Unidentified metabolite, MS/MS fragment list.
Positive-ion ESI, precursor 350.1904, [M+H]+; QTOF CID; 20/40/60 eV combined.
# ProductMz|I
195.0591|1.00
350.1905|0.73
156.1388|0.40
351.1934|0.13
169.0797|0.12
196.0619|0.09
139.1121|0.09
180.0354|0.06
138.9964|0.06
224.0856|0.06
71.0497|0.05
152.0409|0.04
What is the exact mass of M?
349.1824
Elemental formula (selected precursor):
C18H28N3O2S+
Fragment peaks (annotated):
224.0856 C10H14N3OS+; 195.0591 C9H11N2OS+; 180.0354 C8H8N2OS+; 169.0797 C8H13N2S+; 156.1388 C9H18NO+; 139.1121 C9H15O+; 138.9964 C5H3N2OS+; 71.0497 C4H7O+
Which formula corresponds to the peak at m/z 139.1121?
C9H15O+
Loss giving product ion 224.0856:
C8H14O
Identify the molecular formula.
C18H27N3O2S
IHD?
7
Functional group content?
urea, thiazole
Candidate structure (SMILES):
CC1(C)CCc2sc(NC(=O)N3CC(C)(C)C3C3CCCO3)nc21
What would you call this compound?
N-{4,4-dimethyl-4H,5H,6H-cyclopenta[d][1,3]thiazol-2-yl}-3,3-dimethyl-2-(oxolan-2-yl)azetidine-1-carboxamide
